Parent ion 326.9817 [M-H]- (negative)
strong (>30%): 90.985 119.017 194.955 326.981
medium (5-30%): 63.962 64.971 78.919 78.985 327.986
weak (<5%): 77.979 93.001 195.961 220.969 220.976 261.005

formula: C12H13BrN2O2S
fragments: 261.005 C12H10BrN2-; 194.955 C7H4BrN2-; 119.017 C4H7O2S-; 90.985 C2H3O2S-; 78.985 CH3O2S-; 78.919 Br-; 64.971 HO2S-; 63.962 O2S-
smiles: c1(NCC2CCCS2(=O)=O)ccc(Br)cc1C#N
instrument: Bruker timsTOF Pro 2
collision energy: stepped 20/40/60 eV
ccs: 162.6
